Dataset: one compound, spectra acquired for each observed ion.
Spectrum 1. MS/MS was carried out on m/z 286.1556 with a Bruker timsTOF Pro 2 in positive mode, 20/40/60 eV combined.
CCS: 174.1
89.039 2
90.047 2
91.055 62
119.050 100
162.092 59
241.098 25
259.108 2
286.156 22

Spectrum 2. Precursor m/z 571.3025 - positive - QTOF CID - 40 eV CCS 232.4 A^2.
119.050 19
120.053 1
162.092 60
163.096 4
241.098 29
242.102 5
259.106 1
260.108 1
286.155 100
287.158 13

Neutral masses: 285.1483 from 286.1556 as [M+H]+, 285.1476 from 571.3025 as [2M+H]+.
What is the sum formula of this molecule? C16H19N3O2. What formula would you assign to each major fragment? from the [M+H]+ precursor, 241.098 C14H13N2O2+, 162.092 C10H12NO+, 119.050 C8H7O+, 91.055 C7H7+. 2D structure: Cc1ncn(Cc2cccc(C(=O)N(C)C)c2)c(=O)c1C.
